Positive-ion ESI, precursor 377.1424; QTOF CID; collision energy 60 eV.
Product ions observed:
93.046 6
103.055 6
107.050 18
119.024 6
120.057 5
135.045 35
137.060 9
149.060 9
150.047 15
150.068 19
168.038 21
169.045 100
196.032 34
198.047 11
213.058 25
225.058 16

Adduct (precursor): [M+H]+
Best-fit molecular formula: C18H18F2N4O3
Which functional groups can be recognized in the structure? amide; methoxy; benzene ring; pyridine
What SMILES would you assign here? COc1ccc(CCNC(=O)c2ccc3nnc(C(F)F)n3c2)cc1OC
